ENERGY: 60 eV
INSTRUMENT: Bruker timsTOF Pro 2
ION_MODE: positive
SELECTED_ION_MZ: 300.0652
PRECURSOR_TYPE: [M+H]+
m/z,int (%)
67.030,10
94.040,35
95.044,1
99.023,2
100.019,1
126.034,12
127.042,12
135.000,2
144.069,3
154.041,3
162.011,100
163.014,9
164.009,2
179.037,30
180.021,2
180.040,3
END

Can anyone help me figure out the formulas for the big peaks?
179.037 C9H8ClN2+; 162.011 C9H5ClN+; 94.040 C4H4N3+
What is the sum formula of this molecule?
C14H10ClN5O
Which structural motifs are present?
amide, aniline nitrogen, benzene ring, pyridine, aryl chloride
Identify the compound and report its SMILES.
Nc1nccnc1C(=O)Nc1ccc2c(Cl)cccc2n1
